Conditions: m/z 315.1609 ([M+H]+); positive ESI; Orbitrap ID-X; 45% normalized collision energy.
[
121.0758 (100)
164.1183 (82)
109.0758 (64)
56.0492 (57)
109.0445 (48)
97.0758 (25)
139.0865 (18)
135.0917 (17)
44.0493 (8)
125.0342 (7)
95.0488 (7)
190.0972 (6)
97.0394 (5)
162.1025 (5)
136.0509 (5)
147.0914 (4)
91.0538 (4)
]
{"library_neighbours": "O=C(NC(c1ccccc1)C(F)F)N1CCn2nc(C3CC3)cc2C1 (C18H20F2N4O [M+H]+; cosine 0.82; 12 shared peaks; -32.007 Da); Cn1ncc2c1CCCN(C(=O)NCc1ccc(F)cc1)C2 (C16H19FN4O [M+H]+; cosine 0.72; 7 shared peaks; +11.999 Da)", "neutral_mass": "314.1543", "candidate_formulas": "C9H23FN6O3S (0.0 ppm), C17H19FN4O (-2.1 ppm), C13H28Cl2N2O2 (+2.7 ppm), C10H16F2N10 (+2.8 ppm), C14H25F3O2S (+2.8 ppm); 19 CHNOPSFCl formulas within 5 ppm", "formula": "C17H19FN4O", "precursor_ion": "C17H20FN4O+", "fragments": "164.1183 C9H14N3+; 121.0758 C7H9N2+; 109.0758 C6H9N2+; 109.0445 C7H6F+; 56.0492 C3H6N+", "smiles": "O=C(NCc1ccc(F)cc1)N1CCn2nc(C3CC3)cc2C1"}
